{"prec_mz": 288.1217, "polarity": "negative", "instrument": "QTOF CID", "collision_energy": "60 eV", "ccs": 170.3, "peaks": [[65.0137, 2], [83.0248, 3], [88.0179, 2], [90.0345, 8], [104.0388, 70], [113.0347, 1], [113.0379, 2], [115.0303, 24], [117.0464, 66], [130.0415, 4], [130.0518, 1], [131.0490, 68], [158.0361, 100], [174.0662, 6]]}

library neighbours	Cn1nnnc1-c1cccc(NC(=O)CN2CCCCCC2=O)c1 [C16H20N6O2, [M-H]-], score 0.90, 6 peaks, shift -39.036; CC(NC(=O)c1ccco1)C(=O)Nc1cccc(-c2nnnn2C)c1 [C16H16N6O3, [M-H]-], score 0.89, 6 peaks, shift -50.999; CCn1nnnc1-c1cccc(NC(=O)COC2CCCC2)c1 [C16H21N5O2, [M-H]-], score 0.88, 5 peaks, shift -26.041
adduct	[M-H]-
formula	C12H15N7O2
fragments	130.0415 C7H4N3-; 117.0464 C7H5N2-; 90.0345 C6H4N-; 83.0248 C3H3N2O-
smiles	Cn1nnnc1-c1cccc(NC(=O)CNC(=O)CN)c1
name	2-amino-N-({[3-(1-methyl-1H-1,2,3,4-tetrazol-5-yl)phenyl]carbamoyl}methyl)acetamide
